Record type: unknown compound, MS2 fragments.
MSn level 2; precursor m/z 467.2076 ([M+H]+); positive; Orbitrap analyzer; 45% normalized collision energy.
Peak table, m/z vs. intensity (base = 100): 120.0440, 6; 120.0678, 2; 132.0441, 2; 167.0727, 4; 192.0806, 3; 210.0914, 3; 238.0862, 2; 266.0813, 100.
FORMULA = C28H26N4O3
SMILES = O=C(Nc1cccc(C(=O)N2CCC(c3c[nH]c4ncccc34)CC2)c1)C1Cc2ccccc2O1
